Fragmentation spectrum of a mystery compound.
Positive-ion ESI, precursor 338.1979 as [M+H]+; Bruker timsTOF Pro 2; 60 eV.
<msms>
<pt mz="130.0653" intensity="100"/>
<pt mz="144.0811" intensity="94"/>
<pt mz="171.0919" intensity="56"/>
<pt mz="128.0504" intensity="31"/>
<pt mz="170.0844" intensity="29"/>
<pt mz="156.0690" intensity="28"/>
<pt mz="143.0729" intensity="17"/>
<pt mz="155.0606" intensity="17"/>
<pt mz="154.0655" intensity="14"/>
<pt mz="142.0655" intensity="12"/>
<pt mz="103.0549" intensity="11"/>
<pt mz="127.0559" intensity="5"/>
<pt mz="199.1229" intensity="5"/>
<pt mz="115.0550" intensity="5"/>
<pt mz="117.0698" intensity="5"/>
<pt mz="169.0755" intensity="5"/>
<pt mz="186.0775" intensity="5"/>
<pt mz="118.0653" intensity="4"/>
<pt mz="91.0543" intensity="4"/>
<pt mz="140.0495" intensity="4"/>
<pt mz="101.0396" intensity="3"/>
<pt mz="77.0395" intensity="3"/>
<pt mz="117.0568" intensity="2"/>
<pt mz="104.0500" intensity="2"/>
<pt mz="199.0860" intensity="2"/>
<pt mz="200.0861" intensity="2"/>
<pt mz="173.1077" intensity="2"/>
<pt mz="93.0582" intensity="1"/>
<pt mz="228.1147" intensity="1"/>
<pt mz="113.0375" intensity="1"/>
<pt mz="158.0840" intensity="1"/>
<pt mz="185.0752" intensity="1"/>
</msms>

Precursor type [M+H]+; M(neutral) = 338.1979 - 1.0073 = 337.1906 Da.
Against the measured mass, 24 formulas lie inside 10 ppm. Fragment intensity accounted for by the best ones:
C19H23N5O +1.1 ppm, 99%
C16H24FN5O2 -2.3 ppm, 90%
C17H28N3O2P -3.8 ppm, 91%
C16H27N5OS -8.9 ppm, 90%
C19H28FNOS +9.1 ppm, 64%
We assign C19H23N5O, which fits the MS/MS peaks best (+1.1 ppm; RDBE = 11).
Fragment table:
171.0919 C11H11N2+, loss of C8H13N3O
170.0844 C11H10N2+, loss of C8H14N3O
156.0690 C10H8N2+, loss of C9H16N3O
130.0653 C9H8N+, loss of C10H16N4O
128.0504 C9H6N+, loss of C10H18N4O
On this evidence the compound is 2-(dimethylamino)-N-[3-(1H-imidazol-1-yl)-2-methylpropyl]quinoline-4-carboxamide (C19H23N5O), SMILES CC(CNC(=O)c1cc(N(C)C)nc2ccccc12)Cn1ccnc1.
